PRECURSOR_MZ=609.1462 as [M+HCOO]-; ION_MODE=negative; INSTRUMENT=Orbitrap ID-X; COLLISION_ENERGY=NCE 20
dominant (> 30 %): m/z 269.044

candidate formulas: C26H28O14 (+0.2 ppm), C32H25F4O3P (+0.4 ppm), C21H32Cl2F2N2O9 (+4.8 ppm); 384 CHNOPSFCl formulas within 5 ppm
formula: C26H28O14
class: Isoflavonoid O-glycosides
smiles: O=c1c(-c2ccc(O)cc2)coc2cc(OC3OC(COC4OCC(O)(CO)C4O)C(O)C(O)C3O)cc(O)c12
name: Ambocin
main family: Fabaceae
